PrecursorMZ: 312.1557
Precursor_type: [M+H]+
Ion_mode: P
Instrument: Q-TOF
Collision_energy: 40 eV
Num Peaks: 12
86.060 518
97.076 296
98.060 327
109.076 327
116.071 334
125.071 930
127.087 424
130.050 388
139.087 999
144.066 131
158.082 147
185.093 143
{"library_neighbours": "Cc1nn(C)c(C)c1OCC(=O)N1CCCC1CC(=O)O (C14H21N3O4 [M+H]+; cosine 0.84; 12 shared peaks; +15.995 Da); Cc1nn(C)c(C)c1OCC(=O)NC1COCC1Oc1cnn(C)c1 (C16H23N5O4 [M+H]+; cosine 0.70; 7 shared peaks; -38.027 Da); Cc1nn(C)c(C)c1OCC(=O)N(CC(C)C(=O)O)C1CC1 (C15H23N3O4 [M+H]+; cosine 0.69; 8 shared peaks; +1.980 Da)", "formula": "C14H21N3O5", "smiles": "Cc1nn(C)c(C)c1OCC(=O)N1CCOCC1CC(=O)O"}
